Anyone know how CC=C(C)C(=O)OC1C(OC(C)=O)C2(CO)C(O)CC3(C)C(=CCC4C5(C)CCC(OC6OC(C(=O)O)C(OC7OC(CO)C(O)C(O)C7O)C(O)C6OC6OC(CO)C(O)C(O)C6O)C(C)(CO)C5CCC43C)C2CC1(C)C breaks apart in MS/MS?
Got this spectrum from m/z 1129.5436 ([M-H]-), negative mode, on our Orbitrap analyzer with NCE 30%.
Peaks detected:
strong (>30%): 59.0133 [C2H3O2-] 71.0132 [C3H3O2-] 85.0289 [C4H5O2-] 89.0238 [C3H5O3-] 101.0239 [C4H5O3-] 113.0239 [C5H5O3-] 119.0345 [C4H7O4-] 139.0030
medium (5-30%): 95.0135 [C5H3O2-] 143.0353 179.0555 [C6H11O6-]
